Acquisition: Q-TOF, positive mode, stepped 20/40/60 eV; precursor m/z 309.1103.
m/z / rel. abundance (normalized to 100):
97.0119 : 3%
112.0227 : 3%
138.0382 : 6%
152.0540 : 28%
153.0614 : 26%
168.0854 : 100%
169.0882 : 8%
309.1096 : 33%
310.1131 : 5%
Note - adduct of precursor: [M+H]+. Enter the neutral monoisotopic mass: 308.1017. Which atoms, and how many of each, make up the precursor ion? C15H21N2OS2+. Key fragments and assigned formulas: 168.0854 C9H14NS+, 153.0614 C8H11NS+, 152.0540 C8H10NS+, 138.0382 C7H8NS+, 97.0119 C5H5S+. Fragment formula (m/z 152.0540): C8H10NS+. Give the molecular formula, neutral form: C15H20N2OS2. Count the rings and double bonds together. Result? 7. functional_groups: amide, thiophene, thiazole. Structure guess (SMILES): CC(NC(=O)Cc1cccs1)c1nc(C(C)(C)C)cs1.
